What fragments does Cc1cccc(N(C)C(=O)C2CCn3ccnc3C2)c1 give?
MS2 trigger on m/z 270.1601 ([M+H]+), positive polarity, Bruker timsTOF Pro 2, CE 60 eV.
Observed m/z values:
strong (>30%): 121.0764 106.0537
medium (5-30%): 119.0610 81.0456
weak (<5%): 94.0656 80.0498 91.0544
